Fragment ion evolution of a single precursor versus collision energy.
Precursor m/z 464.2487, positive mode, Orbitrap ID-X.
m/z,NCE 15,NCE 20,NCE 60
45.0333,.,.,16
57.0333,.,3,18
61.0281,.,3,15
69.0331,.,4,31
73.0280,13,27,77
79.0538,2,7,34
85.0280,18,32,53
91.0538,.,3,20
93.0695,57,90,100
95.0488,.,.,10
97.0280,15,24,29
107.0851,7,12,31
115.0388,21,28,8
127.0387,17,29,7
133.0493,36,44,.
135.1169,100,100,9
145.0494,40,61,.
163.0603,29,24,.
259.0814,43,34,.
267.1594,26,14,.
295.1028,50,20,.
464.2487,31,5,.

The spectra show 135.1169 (C10H15+) as the strongest signal at low energy, with 93.0695 (C7H9+) taking its place at high energy.
- Which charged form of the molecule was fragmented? [M+NH4]+
- Top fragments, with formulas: 295.1028 C11H19O9+, 267.1594 C15H23O4+, 259.0814 C11H15O7+, 163.0603 C6H11O5+, 145.0494 C6H9O4+, 135.1169 C10H15+, 133.0493 C5H9O4+, 127.0387 C6H7O3+
- What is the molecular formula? C21H34O10
- What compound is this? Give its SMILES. CC1(C)C2CC=C(COC3OC(COC4OCC(O)C(O)C4O)C(O)C(O)C3O)C1C2
- Identify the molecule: [(1S,5R)-6,6-Dimethylbicyclo[3.1.1]hept-2-en-2-yl]methyl 6-O-alpha-L-arabinopyranosyl-beta-D-glucopyranoside
- Producing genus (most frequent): Rhodiola
